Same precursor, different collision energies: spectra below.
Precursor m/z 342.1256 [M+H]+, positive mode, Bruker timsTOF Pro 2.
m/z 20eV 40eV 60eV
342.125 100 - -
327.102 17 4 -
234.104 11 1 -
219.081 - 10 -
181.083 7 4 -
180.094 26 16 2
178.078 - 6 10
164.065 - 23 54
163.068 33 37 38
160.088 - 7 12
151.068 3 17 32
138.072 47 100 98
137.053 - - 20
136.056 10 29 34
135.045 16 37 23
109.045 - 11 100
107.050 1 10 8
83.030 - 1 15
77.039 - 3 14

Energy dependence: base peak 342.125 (C18H17FN3O3+) at low CE -> 109.045 (C7H6F+) at high CE.
fragments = 327.102 C17H14FN3O3+; 234.104 C12H13FN3O+; 180.094 C9H11FN3+; 178.078 C9H9FN3+; 164.065 C8H7FN3+; 138.072 C8H9FN+; 136.056 C8H7FN+; 109.045 C7H6F+
formula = C18H16FN3O3
smiles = Cc1cc(F)cc(NCc2noc(C3COc4ccccc4O3)n2)c1
